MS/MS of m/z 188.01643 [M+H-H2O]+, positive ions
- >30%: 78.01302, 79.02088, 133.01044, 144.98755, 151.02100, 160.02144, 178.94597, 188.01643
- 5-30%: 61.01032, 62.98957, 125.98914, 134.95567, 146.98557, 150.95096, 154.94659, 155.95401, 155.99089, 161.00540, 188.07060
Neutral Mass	205.0197
Formula	C10H7NO2S
Rdbe	8
Smiles	O=C(O)c1ncsc1-c1ccccc1
Instrument	Orbitrap ID-X
Collision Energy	20% (normalized)
